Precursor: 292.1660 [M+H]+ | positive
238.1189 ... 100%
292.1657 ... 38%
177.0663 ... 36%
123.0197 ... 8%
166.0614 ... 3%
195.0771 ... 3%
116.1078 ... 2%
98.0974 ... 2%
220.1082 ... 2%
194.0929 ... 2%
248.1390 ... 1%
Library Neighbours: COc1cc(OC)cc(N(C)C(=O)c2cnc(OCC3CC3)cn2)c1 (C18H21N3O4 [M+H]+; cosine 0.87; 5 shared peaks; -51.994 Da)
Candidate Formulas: C15H21N3O3 (+1.5 ppm), C9H22N7O2P (+5.0 ppm), C8H18FN9O2 (+6.8 ppm), C13H20F3N3O (+9.9 ppm); 14 CHNOPSFCl formulas within 10 ppm
Formula: C15H21N3O3
Fragments: 238.1189 C11H16N3O3+, 177.0663 C9H9N2O2+, 123.0197 C5H3N2O2+
Smiles: C(Oc1cnc(C(=O)N2CCOCC(C)C2)cn1)C1CC1
Instrument: Bruker timsTOF Pro 2
Collision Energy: 20 eV
Ccs: 171.2
